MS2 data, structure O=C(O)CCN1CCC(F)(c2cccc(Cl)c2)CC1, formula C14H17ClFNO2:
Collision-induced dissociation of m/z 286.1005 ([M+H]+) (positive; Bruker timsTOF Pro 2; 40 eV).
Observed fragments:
dominant [30-100%]:
206.074 / 226.080
intermediate [5-30%]:
88.056 / 125.016 / 129.071 / 130.078 / 137.016 / 142.078 / 165.048 / 177.047
minor [0-5%]:
144.094 / 151.032
CCS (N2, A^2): 166.2
